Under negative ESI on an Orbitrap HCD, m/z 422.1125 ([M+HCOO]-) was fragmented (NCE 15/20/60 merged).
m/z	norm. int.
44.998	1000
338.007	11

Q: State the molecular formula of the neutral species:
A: C18H20ClN3O4
Q: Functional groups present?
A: amide; alcohol; benzene ring; pyrrolidine; aryl chloride
Q: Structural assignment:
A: CCc1nnc(C2CC(O)CN2C(=O)C2COc3ccc(Cl)cc3C2)o1
